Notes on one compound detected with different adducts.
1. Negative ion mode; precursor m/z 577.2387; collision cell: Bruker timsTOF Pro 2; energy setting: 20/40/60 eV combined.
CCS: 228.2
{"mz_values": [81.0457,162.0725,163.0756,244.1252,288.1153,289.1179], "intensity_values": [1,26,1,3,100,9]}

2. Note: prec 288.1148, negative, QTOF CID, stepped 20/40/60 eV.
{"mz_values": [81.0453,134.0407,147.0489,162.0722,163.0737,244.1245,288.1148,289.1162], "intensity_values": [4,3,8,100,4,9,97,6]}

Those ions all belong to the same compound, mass 289.1230 from 577.2387 as [2M-H]-, 289.1221 from 288.1148 as [M-H]-.
Which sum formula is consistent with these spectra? C15H16FN3O2. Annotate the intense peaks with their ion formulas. from the [2M-H]- precursor, 288.1153 C15H15FN3O2-, 162.0725 C10H9FN-. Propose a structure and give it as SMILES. Cn1ccnc1CN1CC(C(=O)O)Cc2cc(F)ccc21.
